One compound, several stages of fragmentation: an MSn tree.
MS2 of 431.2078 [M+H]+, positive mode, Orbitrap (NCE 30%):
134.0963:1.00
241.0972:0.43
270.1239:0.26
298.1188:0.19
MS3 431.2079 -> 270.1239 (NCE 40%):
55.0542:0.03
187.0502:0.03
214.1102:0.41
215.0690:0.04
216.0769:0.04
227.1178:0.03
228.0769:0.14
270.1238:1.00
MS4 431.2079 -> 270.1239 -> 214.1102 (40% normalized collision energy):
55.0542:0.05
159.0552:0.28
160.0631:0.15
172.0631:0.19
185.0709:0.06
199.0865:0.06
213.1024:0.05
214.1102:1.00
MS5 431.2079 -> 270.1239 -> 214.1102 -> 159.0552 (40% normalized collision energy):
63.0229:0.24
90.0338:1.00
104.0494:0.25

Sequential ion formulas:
C25H27N4O3+ -(C10H11NO)-> C15H16N3O2+ -(C2H2NO)-> C13H14N2O+ -(C4H7)-> C9H7N2O+
formula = C25H26N4O3
smiles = c12ccccc1CN(C(=O)CNC(=O)c1ccc3c(=O)n4c(nc3c1)CCCCC4)CC2
